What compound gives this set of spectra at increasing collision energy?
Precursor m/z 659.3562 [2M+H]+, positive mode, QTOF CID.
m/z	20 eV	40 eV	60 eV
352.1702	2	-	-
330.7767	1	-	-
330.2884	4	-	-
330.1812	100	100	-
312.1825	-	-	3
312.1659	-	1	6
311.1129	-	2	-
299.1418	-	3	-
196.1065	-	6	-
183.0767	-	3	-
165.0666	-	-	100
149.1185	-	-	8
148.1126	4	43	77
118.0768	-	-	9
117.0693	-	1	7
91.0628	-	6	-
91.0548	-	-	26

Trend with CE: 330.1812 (C18H24N3O3+) dominant early, 165.0666 (C8H9N2O2+) dominant late.
Molecular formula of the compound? C18H23N3O3. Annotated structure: c1cccc(CC(CO)N(C)C(=O)c2nn3c(c2C)OCCC3)c1.
